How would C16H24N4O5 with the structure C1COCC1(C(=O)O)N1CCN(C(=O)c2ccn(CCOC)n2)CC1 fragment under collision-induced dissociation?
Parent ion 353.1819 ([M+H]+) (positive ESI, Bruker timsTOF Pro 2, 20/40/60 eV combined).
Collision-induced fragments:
153.066;100
353.183;93
95.024;24
307.177;24
196.109;13
155.118;10
222.123;8
84.069;3
121.040;3
109.040;2
Ion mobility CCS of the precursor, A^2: 185.4
